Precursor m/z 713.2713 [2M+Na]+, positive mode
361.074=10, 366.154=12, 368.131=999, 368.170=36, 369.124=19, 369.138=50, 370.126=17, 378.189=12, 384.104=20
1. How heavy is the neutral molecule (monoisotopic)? 345.1413
2. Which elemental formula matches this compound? C14H18F3N5O2
3. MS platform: Bruker timsTOF Pro 2
4. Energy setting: 20 eV
5. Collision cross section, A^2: 254.2
